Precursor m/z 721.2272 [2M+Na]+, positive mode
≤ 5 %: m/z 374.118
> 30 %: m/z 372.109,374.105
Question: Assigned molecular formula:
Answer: C17H20ClN3O3
Question: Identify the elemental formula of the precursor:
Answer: C34H40Cl2N6NaO6+
Question: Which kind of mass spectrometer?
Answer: Bruker timsTOF Pro 2
Question: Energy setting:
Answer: 40 eV
Question: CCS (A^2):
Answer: 258.7
